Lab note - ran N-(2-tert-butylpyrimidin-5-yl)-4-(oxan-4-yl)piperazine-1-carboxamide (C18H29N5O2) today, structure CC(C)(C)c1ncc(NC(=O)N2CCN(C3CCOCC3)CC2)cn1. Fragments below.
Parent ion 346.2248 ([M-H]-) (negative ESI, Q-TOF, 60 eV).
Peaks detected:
large (over 30%): [160.0518, 150.1036, 176.0829, 161.0588, 330.1942]
medium (5 to 30%): [135.0797, 162.0665, 133.0270, 146.0356, 178.0995]
small (up to 5%): [134.0353, 163.0752]
Ion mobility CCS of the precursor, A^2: 202.0
